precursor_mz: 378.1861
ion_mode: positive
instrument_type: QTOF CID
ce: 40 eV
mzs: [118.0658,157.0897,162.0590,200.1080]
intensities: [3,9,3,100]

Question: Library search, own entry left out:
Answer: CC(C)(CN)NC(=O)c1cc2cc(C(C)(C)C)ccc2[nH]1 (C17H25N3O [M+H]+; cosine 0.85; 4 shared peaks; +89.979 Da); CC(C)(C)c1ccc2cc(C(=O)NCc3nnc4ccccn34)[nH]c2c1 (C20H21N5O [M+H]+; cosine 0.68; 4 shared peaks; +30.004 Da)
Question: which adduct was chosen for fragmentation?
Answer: [M+H]+
Question: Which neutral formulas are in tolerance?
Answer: C16H25F6NO2 (-0.3 ppm), C27H23NO (+2.3 ppm), C19H27N3O3S (+4.0 ppm), C20H20FN7 (+6.4 ppm), C12H24FN9O2S (+8.1 ppm); 68 CHNOPSFCl formulas within 10 ppm
Question: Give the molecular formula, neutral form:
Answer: C19H27N3O3S
Question: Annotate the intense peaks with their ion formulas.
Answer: 200.1080 C13H14NO+, 162.0590 C6H12NO2S+, 157.0897 C11H11N+, 118.0658 C8H8N+
Question: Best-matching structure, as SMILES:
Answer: CC(C)(C)c1ccc2cc(C(=O)NC3CCCN(S(C)(=O)=O)C3)[nH]c2c1
Question: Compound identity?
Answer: 6-tert-butyl-N-(1-methanesulfonylpiperidin-3-yl)-1H-indole-2-carboxamide
